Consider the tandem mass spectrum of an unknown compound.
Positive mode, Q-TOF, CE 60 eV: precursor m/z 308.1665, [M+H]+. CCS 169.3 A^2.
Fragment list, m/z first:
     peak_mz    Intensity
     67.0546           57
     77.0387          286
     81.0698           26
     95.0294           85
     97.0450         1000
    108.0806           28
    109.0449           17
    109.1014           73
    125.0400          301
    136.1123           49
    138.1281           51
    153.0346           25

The [M+H]+ assignment implies a neutral mass of 308.1665 - 1.0073 = 307.1592 Da.
Of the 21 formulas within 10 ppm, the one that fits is C17H22FNO3 (+2.8 ppm, RDBE 7).
Taking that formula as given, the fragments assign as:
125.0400 C7H6FO+, loss of C10H17NO2
109.1014 C8H13+, loss of C9H10FNO3
97.0450 C6H6F+, loss of C11H17NO3
95.0294 C6H4F+, loss of C11H19NO3
77.0387 C6H5+, loss of C11H18FNO3; phenyl
Pieces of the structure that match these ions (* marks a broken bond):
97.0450 *c1ccc(F)cc1
95.0294 *c1ccc(F)cc1
77.0387 *c1ccc(*)cc1
Confirmed: O=C(O)C(c1ccc(F)cc1)N1CCC2(O)CCCCC2C1 (C17H22FNO3).
Mirror-image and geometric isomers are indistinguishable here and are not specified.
